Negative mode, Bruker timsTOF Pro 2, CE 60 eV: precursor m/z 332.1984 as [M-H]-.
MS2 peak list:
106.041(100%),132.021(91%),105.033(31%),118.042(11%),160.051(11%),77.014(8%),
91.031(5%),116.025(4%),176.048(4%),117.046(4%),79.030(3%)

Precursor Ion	C18H26N3O3-
Fragments	160.051 C8H6N3O-; 132.021 C6H2N3O-; 118.042 C6H4N3-; 106.041 C5H4N3-; 105.033 C7H5O-
Formula	C18H27N3O3
Rdbe	7
Groups	amide; nitrile
Smiles	CC(OCC1CCCCO1)C(=O)Nc1cc(C#N)cn1C(C)(C)C
